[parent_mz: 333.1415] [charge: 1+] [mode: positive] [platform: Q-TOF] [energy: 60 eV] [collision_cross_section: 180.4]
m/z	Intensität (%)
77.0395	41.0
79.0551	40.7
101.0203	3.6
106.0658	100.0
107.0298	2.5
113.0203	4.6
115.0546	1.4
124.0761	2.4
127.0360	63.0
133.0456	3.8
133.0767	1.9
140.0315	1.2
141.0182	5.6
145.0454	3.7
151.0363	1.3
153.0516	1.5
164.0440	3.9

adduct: [M+H]+
formula: C18H18F2N2O2
smiles: c1nc(C(=O)NC2CCOC2c2ccc(F)c(F)c2)c(C)cc1C
